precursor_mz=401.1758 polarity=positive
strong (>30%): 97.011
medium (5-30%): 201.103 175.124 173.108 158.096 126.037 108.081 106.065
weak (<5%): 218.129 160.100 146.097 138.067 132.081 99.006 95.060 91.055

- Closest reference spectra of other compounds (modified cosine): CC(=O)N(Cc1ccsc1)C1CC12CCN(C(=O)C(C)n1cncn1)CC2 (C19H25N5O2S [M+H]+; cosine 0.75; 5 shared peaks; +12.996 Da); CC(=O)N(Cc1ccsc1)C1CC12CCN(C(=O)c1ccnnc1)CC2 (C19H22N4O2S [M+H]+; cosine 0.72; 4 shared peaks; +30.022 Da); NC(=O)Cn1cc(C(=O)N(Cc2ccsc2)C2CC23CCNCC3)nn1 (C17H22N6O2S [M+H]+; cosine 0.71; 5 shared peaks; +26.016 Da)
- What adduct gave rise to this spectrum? [M+H]+
- Neutral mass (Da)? 400.1681
- Candidate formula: C19H24N6O2S
- Note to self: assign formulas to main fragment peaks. 158.096 C11H12N+, 126.037 C6H8NS+, 108.081 C7H10N+, 106.065 C7H8N+, 97.011 C5H5S+
- Give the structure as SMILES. CC(=O)N(Cc1ccsc1)C1CC12CCN(C(=O)C1(n3cnnn3)CC1)CC2
- MS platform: Bruker timsTOF Pro 2
- Collision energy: 40 eV
- CCS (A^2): 187.3
